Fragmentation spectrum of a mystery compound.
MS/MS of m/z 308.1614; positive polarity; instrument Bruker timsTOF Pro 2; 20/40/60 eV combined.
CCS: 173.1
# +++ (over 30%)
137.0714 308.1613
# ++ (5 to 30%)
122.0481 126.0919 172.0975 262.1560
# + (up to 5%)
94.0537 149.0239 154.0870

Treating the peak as [M+H]+ leaves a neutral of 308.1614 - 1.0073 = 307.1541 Da.
How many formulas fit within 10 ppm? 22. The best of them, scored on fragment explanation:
C15H21N3O4 +3.0 ppm, 97%
C13H23F2N3OS +3.7 ppm, 89%
C13H18FN7O -5.1 ppm, 85%
C9H22N7O3P +6.3 ppm, 96%
C10H19F2N7O2 -8.8 ppm, 96%
Since C15H21N3O4 explains more fragment intensity than any rival, it was chosen (+3.0 ppm, RDBE 7).
Main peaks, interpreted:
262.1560 C14H20N3O2+, loss of formic acid (or H2O + CO) (CH2O2)
172.0975 C8H14NO3+, loss of C7H8N2O
137.0714 C7H9N2O+, loss of C8H13NO3
126.0919 C7H12NO+, loss of C8H10N2O3
122.0481 C6H6N2O+, loss of C9H16NO3
The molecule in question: (3aS,7aS)-2-[5-(propan-2-yl)-1H-pyrazole-3-carbonyl]-octahydropyrano[3,4-c]pyrrole-7a-carboxylic acid (C15H21N3O4), SMILES CC(C)c1cc(C(=O)N2CC3COCCC3(C(=O)O)C2)n[nH]1.
